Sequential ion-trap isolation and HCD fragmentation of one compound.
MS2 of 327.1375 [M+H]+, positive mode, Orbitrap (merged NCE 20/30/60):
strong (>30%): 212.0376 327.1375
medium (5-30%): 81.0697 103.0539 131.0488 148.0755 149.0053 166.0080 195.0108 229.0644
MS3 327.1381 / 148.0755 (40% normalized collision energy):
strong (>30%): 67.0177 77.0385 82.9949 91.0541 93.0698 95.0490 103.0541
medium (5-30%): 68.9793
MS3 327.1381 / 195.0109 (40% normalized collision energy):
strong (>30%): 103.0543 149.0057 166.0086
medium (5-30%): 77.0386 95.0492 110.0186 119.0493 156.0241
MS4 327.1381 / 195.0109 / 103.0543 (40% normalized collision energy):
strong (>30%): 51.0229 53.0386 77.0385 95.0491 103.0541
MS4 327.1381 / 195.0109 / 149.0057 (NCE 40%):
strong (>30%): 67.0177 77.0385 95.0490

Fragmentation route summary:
C15H23N2O4S+, minus C6H13NO3S gives C9H10NO+
C15H23N2O4S+, minus C6H16N2O gives C9H7O3S+, minus CO3S gives C8H7+
C15H23N2O4S+, minus C6H16N2O gives C9H7O3S+, minus CH2O2 gives C8H5OS+
formula: C15H22N2O4S
smiles: Cc1cc(C(=O)NC2CCCOCC2)cc(S(N)(=O)=O)c1C
